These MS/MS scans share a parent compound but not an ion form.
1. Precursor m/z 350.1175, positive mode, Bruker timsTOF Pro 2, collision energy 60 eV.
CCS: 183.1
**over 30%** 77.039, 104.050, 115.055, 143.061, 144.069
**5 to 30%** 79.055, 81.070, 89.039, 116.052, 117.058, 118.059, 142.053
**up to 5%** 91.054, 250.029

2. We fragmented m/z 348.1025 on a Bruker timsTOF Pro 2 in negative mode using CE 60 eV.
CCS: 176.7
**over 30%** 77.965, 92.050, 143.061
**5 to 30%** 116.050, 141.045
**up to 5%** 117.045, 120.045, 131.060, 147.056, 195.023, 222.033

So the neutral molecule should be 349.1102 from 350.1175 as [M+H]+, 349.1098 from 348.1025 as [M-H]-.
- Give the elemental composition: C16H19N3O4S
- Formula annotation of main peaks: from the [M-H]- precursor, 143.061 C9H7N2-; 141.045 C9H5N2-; 77.965 NO2S-
- Resolved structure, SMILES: CC1(C(=O)O)CCCC1NS(=O)(=O)c1cnn(-c2ccccc2)c1
